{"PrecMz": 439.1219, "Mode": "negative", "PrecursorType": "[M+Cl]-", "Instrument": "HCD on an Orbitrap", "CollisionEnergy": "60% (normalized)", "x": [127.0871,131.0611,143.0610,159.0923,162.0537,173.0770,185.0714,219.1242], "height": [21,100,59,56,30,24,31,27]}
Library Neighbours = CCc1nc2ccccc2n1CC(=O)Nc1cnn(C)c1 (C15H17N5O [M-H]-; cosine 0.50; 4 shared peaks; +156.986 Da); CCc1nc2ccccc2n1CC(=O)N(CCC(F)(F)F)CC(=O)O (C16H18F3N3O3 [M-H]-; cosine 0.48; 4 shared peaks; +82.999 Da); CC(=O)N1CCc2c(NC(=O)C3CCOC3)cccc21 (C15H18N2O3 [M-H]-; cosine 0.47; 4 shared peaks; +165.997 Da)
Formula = C24H21FN2O3
Fragments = 185.0714 C11H9N2O-, 173.0770 C12H10F-, 159.0923 C10H11N2-, 143.0610 C9H7N2-, 131.0611 C8H7N2-
Class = Benzenoids > Naphthalenes
Smiles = CC(C(=O)Nc1cc(C#N)ccc1CCCC(=O)O)c1ccc(F)c2ccccc12
Name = ONO-AE3-208
